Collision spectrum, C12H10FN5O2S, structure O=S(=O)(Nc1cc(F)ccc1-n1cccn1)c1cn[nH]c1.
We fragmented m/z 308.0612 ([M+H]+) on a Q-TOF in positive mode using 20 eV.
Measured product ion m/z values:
176.062 -> I=8 [C9H7FN3+] / 177.070 -> I=100 / 240.024 -> I=11 [C9H7FN3O2S+] / 308.062 -> I=21 [C12H11FN5O2S+]
